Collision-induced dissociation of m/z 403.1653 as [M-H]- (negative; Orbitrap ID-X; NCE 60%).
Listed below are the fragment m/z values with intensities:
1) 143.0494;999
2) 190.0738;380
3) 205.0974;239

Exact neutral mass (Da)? 404.1736
Which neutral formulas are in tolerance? C19H25ClN6O2 (-0.4 ppm), C17H34Cl2O6 (-1.7 ppm), C15H34FN2O3PS2 (-1.7 ppm), C24H24N2O4 (-2.6 ppm), C11H23F3N8O5 (-4.4 ppm); 64 CHNOPSFCl formulas within 5 ppm
Formula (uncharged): C24H24N2O4
Major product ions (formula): 205.0974 C11H13N2O2-; 190.0738 C10H10N2O2-; 143.0494 C10H7O-
Structure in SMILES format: c1cccc2c(C(=O)Nc3ccc(N4CCCC4=O)c(OC)c3)c(OCC)ccc12
